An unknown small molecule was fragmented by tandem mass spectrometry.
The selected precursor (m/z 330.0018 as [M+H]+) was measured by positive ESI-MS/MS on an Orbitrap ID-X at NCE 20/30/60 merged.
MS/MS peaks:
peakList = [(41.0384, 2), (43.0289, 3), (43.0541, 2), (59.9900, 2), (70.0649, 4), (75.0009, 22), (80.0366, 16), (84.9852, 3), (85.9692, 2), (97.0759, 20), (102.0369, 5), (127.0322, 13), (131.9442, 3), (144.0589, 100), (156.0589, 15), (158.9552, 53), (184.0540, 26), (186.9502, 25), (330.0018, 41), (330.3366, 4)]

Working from [M+H]+: M = 330.0018 - 1.0073 = 328.9945 Da.
Allowing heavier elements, C10H12BrN5OS fits at -0.2 ppm (RDBE 7).
Identify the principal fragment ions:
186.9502 C5H4BrN2O+, loss of C5H9N3S
184.0540 C7H10N3OS+, loss of C3H3BrN2
158.9552 C4H4BrN2+, loss of C6H9N3OS
144.0589 C5H10N3S+, loss of C5H3BrN2O
80.0366 C4H4N2+, loss of C6H9BrN3OS
Final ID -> c1(C(C)C)nnc(NC(=O)Cn2cc(Br)cn2)s1 | C10H12BrN5OS
